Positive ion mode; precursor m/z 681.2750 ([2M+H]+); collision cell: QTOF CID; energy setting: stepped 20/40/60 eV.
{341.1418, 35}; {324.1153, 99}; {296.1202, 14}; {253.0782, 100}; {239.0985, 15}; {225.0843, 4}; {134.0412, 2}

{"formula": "C18H17FN4O2"}
